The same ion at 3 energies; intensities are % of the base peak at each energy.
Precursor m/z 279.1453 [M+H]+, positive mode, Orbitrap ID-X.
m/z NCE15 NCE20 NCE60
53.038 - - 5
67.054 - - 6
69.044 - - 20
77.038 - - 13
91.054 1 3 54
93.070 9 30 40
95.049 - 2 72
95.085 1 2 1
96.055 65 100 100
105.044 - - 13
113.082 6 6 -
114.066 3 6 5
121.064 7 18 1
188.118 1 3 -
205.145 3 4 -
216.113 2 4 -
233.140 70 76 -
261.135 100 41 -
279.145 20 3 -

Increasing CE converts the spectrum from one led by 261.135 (C13H17N4O2+) to one led by 96.055 (C4H6N3+).
{"formula": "C13H18N4O3", "smiles": "O=C(O)C1(C(=O)NCc2cnn(C)n2)CC2(CCC2)C1"}
